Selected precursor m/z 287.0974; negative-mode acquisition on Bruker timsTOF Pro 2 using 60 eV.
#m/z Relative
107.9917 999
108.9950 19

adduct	[M-H]-
formula	C14H16N4OS
fragments	107.9917 C5H2NS-
smiles	N#Cc1csc(CNc2nnc(CC3CCCC3)o2)c1
name	5-({[5-(cyclopentylmethyl)-1,3,4-oxadiazol-2-yl]amino}methyl)thiophene-3-carbonitrile
